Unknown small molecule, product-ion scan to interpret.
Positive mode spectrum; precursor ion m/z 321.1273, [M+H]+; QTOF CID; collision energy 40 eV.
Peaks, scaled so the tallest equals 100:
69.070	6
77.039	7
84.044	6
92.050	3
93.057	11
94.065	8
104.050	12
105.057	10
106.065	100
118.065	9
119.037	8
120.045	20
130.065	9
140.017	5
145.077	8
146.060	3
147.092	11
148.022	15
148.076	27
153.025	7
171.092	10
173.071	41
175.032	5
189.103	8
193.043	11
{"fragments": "173.071 C10H9N2O+; 148.076 C9H10NO+; 106.065 C7H8N+", "formula": "C16H20N2O3S", "rdbe": "8", "groups": "amide; nitrile; benzene ring", "smiles": "N#CCCN(C(=O)CS(=O)(=O)C1CCCC1)c1ccccc1"}
